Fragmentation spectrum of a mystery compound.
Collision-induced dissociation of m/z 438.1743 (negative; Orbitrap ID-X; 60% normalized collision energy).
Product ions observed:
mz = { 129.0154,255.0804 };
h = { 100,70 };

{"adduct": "[M-H]-", "formula": "C23H23F2N5O2", "smiles": "CN1CCN(c2ccc(-c3cccc(NC(=O)COc4ccc(F)cc4F)c3)nn2)CC1"}
